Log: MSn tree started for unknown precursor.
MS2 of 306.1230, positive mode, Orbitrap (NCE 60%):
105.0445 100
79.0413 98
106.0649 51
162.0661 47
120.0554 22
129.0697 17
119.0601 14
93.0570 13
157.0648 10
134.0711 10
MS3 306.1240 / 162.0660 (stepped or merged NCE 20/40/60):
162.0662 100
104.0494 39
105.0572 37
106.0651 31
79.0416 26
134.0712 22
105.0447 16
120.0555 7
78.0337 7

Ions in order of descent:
C18H16N3O2+, minus C10H8O gives C8H8N3O+
Adduct: [M+H]+
Formula: C18H15N3O2
Smiles: C(=NNC(=O)COc1cccc2ccccc12)c1cccnc1
